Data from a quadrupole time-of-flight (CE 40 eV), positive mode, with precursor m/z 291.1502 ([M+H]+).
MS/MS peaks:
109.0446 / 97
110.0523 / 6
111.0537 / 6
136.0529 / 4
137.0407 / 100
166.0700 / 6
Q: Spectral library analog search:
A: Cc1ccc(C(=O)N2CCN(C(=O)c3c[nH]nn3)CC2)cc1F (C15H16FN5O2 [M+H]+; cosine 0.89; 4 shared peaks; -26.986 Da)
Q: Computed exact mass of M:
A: 290.1431
Q: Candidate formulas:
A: C16H19FN2O2 (-0.5 ppm), C9H19FN8S (-2.8 ppm), C14H24FO3P (-6.2 ppm); 21 CHNOPSFCl formulas within 10 ppm
Q: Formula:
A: C16H19FN2O2
Q: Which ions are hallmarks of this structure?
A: 109.0446 = fluorobenzyl
Q: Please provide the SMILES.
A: Cc1ccc(F)cc1C(=O)N1CCCC2C(=O)N(C)CC21
